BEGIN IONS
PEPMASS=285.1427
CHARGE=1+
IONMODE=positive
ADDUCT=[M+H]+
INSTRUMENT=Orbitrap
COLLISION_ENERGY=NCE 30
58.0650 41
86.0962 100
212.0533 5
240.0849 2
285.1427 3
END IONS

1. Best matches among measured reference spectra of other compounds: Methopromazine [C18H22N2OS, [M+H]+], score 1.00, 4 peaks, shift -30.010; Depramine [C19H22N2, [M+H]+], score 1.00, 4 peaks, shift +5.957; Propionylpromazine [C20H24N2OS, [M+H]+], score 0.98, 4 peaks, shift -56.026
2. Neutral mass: 284.1347
3. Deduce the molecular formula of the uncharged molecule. C17H20N2S
4. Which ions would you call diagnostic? 58.0650 = dimethyliminium
5. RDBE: 9
6. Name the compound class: Organoheterocyclic compounds > Benzothiazines > Phenothiazines
7. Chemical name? promazine
8. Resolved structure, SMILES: CN(C)CCCN1c2ccccc2Sc2ccccc21
